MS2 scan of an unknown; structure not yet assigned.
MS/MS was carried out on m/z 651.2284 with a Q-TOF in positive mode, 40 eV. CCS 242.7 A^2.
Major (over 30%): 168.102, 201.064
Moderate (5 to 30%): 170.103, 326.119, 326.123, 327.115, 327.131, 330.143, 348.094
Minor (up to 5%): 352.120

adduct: [2M+H]+
formula: C14H19N3O4S
smiles: O=C(O)Cc1csc(NC(=O)CN2CCCCCCC2=O)n1
